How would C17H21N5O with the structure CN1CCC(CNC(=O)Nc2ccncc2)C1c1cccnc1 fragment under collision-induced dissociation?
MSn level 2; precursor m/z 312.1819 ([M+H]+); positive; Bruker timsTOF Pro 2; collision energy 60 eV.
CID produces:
strong (>30%): 95.061 [C5H7N2+] 121.041 [C6H5N2O+]
medium (5-30%): 78.035 [C5H4N+] 80.050 [C5H6N+] 84.082 [C5H10N+] 93.046 [C5H5N2+] 117.058 [C8H7N+] 118.065 [C8H8N+] 120.082 [C8H10N+] 161.071 [C9H9N2O+]
weak (<5%): 96.081 [C6H10N+] 130.066 [C9H8N+] 131.073 [C9H9N+] 132.082 [C9H10N+] 143.074 [C10H9N+] 144.082 [C10H10N+]
Collision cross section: 176.9
